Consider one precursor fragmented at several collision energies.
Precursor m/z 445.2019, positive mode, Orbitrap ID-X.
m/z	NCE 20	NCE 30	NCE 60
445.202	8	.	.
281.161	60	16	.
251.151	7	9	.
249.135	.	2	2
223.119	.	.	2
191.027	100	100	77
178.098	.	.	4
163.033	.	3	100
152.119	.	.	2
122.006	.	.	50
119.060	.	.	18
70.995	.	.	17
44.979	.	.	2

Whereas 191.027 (C9H7N2OS+) is the most intense fragment under gentle conditions, 163.033 (C8H7N2S+) prevails under harsh ones.
ADDUCT	[M+H]+
FRAGMENTS	281.161 C13H21N4O3+; 191.027 C9H7N2OS+; 163.033 C8H7N2S+
FORMULA	C21H28N6O3S
SMILES	CCn1c(C2CCN(C(=O)c3sc(-n4cccc4)nc3C)CC2)nn(CCOC)c1=O
